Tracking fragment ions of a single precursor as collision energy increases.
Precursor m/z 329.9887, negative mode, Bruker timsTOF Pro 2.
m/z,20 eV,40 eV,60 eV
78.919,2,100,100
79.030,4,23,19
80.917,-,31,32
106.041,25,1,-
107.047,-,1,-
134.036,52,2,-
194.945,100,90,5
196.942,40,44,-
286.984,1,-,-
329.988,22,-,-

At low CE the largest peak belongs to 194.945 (C8H4BrO-); by high CE, 78.919 (Br-) is largest.
Which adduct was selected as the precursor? [M-H]-
What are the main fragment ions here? 194.945 C8H4BrO-, 134.036 C6H4N3O-, 106.041 C5H4N3-, 79.030 C4H3N2-, 78.919 Br-
Based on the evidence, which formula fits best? C14H10BrN3O2
Structure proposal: O=C(NCc1cncnc1)c1cc2cc(Br)ccc2o1
